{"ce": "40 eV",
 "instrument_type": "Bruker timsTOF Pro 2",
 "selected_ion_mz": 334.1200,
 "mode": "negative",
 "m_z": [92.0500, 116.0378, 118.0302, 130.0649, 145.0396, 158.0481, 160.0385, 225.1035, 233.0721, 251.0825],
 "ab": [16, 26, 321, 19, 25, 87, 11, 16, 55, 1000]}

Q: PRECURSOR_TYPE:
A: [M-H]-
Q: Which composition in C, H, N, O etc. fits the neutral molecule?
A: C19H17N3O3
Q: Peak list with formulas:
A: 251.0825 C15H11N2O2-, 233.0721 C15H9N2O-, 158.0481 C9H6N2O-, 118.0302 C7H4NO-
Q: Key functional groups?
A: amide, benzene ring
Q: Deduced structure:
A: Cc1cc(C(=O)Nc2ccccc2C(=O)NCc2ccccc2)on1
